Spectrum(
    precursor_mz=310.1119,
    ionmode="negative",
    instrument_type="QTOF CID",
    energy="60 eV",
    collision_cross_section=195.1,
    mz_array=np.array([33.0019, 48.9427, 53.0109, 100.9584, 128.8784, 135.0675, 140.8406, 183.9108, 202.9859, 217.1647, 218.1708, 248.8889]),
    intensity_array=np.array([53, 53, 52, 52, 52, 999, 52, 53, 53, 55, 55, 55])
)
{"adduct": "[M-H]-", "neutral_mass": "311.1194", "formula": "C13H15F2N5O2", "precursor_ion": "C13H14F2N5O2-", "groups": "amide; pyridine", "smiles": "CC(C)c1nnc(CNC(=O)c2ccnc(OC(F)F)c2)[nH]1", "name": "2-(difluoromethoxy)-N-{[5-(propan-2-yl)-4H-1,2,4-triazol-3-yl]methyl}pyridine-4-carboxamide"}
